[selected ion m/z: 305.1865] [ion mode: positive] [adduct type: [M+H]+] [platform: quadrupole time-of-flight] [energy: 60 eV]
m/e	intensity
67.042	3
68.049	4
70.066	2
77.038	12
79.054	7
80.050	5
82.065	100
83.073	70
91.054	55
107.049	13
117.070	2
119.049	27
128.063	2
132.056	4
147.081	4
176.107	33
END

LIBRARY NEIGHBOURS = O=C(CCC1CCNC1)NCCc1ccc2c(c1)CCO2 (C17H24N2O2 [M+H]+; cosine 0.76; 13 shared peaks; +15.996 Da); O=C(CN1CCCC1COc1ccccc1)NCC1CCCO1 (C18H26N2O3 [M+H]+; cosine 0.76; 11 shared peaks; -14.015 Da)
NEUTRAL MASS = 304.1787
FORMULA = C17H24N2O3
FRAGMENTS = 176.107 C11H14NO+, 119.049 C8H7O+, 91.054 C7H7+, 83.073 C5H9N+, 82.065 C5H8N+
DIAGNOSTIC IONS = 77.038 = phenyl
SMILES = O=C(CN1CCC(Oc2ccccc2)C1)NCC1CCCO1
NAME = N-[(oxolan-2-yl)methyl]-2-(3-phenoxypyrrolidin-1-yl)acetamide
